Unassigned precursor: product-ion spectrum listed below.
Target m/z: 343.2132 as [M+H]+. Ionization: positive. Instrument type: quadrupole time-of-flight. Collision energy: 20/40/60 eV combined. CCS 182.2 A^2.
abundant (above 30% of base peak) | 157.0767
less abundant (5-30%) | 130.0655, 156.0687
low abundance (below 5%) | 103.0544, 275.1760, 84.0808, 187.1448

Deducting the [M+H]+ adduct from the precursor gives 343.2132 - 1.0073 = 342.2059 Da.
With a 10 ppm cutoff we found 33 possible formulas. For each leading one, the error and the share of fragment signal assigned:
C10H28FN8O2P +0.7 ppm, 81%
C19H26N4O2 +1.0 ppm, 100%
C12H23FN10O +5.5 ppm, 20%
C15H22N10 +8.9 ppm, 96%
C14H24F2N8 -9.6 ppm, 20%
The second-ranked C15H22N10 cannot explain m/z 187.1448, whereas C19H26N4O2 assigns it as C9H19N2O2+.
Fragment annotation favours C19H26N4O2, with a +1.0 ppm error and RDBE of 9.
The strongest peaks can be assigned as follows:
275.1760 C16H23N2O2+, loss of C3H4N2
157.0767 C10H9N2+, loss of C9H18N2O2
156.0687 C10H8N2+, loss of C9H19N2O2
130.0655 C9H8N+, loss of C10H19N3O2
103.0544 C8H7+, loss of C11H20N4O2
Fragmentation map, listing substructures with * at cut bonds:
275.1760 *C(NC1CCN(C(=O)OC(C)C)CC1)c1ccccc1
157.0767 *C(c1ccccc1)c1ncc[nH]1
156.0687 *C(c1ccccc1)c1ncc[nH]1
The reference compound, CC(C)OC(=O)N1CCC(NC(c2ccccc2)c2ncc[nH]2)CC1, has the formula C19H26N4O2.
Heads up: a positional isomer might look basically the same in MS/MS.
